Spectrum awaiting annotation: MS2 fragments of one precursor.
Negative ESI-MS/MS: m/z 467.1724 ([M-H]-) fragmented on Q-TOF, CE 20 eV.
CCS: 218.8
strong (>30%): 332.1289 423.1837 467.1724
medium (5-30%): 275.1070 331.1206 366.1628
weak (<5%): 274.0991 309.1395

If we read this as [M-H]-, the neutral should be 467.1724 + 1.0073 = 468.1797 Da.
The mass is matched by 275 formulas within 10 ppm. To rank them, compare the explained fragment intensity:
C27H24N4O4 -0.2 ppm, 100%
C18H26FN8O4P -0.4 ppm, 100%
C19H26ClFN8O3 -0.8 ppm, 100%
C20H29F4N2O4P -0.9 ppm, 100%
Result: C27H24N4O4 (-0.2 ppm, RDBE 18). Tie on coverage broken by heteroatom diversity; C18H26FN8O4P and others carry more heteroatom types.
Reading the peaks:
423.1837 C26H23N4O2-, loss of carbon dioxide (CO2)
331.1206 C19H15N4O2-, loss of C8H8O2
274.0991 C17H12N3O-, loss of C10H11NO3
Substructure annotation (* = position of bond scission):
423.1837 *c1c2c(nc3ccccc13)C(=Cc1cn(C)c(=O)n(C)c1=O)CN(Cc1ccccc1)C2
331.1206 *c1c2c(nc3ccccc13)C(=Cc1cn(C)c(=O)n(C)c1=O)CN(*)C2
Formula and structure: C27H24N4O4; Cn1cc(C=C2CN(Cc3ccccc3)Cc3c2nc2ccccc2c3C(=O)O)c(=O)n(C)c1=O
